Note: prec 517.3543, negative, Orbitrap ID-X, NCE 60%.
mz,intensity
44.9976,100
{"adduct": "[M+HCOO]-", "neutral_mass": "472.3553", "candidate_formulas": "C30H48O4 (+1.8 ppm), C24H49N4O3P (+4.0 ppm), C30H49ClN2 (-4.9 ppm); 17 CHNOPSFCl formulas within 5 ppm", "formula": "C30H48O4", "smiles": "C=C(C)C(O)C(O)CC(C)C1=C2CC(O)C3C4(C)CCC(=O)C(C)(C)C4CCC3(C)C2(C)CC1", "name": "Alisol G", "reported_from": "Alisma plantago-aquatica"}
